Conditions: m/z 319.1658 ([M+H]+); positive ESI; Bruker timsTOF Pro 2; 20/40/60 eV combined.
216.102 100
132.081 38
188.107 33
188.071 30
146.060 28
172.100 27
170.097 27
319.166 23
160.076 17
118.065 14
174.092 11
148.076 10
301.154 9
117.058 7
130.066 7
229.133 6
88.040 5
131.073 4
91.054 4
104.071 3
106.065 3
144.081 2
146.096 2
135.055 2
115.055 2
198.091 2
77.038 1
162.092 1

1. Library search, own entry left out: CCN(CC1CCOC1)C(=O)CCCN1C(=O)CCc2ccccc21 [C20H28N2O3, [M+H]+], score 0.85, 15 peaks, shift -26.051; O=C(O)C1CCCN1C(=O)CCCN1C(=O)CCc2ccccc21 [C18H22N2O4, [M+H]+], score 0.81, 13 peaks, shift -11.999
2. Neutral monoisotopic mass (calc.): 318.1580
3. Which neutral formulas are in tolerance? C17H22N2O4 (+1.8 ppm), C10H19FN8O3 (+6.6 ppm), C17H22F4O (-6.8 ppm); 33 CHNOPSFCl formulas within 10 ppm
4. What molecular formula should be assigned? C17H22N2O4
5. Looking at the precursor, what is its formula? C17H23N2O4+
6. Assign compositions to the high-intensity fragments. 216.102 C13H14NO2+; 188.107 C12H14NO+; 188.071 C11H10NO2+; 172.100 C11H12N2+; 170.097 C12H12N+; 160.076 C10H10NO+; 146.060 C9H8NO+; 132.081 C9H10N+
7. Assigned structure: CN(CCC(=O)O)C(=O)CCCN1C(=O)CCc2ccccc21
